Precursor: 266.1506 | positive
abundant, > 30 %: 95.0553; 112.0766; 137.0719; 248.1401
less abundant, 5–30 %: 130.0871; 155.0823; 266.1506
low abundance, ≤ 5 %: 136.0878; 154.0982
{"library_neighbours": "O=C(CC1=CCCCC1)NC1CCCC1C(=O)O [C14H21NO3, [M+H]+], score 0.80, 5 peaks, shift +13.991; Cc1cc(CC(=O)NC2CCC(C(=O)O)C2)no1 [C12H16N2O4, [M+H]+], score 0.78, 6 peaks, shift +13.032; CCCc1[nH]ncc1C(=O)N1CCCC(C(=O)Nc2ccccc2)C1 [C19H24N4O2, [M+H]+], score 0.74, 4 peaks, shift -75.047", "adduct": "[M+H]+", "formula": "C13H19N3O3", "fragments": "248.1401 C13H18N3O2+; 137.0719 C7H9N2O+; 136.0878 C7H10N3+; 130.0871 C6H12NO2+; 112.0766 C6H10NO+", "smiles": "n1cc(CCC(=O)NC2CCCC2C(=O)O)cn1C", "name": "rac-(1R,2S)-2-[3-(1-methyl-1H-pyrazol-4-yl)propanamido]cyclopentane-1-carboxylic acid", "instrument": "Bruker timsTOF Pro 2", "collision_energy": "20 eV", "ccs": "158.7"}
